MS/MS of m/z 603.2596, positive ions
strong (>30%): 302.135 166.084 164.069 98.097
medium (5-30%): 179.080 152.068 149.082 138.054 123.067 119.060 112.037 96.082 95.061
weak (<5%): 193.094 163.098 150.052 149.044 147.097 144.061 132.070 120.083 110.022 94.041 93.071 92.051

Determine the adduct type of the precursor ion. [2M+H]+
Formula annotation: C11H14F3N7
Annotate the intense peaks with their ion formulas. 179.080 C7H10F3N2+, 166.084 C7H11F3N+, 164.069 C7H9F3N+, 152.068 C6H9F3N+, 112.037 C3H5F3N+, 98.097 C6H12N+, 96.082 C6H10N+, 95.061 C5H7N2+
Molecular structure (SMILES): FC(F)(F)CN1CCC(CNc2ccc3nnnn3n2)C1
MS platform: Bruker timsTOF Pro 2
Collision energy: 60 eV
CCS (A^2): 232.4
